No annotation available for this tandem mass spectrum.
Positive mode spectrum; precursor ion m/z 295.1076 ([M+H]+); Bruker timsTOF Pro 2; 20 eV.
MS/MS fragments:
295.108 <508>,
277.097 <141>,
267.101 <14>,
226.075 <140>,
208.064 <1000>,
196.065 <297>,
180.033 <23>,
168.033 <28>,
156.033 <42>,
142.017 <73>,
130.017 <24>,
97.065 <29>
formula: C12H15ClN6O
smiles: OC1(Cn2ccnn2)CCCN(c2ncc(Cl)cn2)C1
name: 1-(5-chloropyrimidin-2-yl)-3-[(1H-1,2,3-triazol-1-yl)methyl]piperidin-3-ol
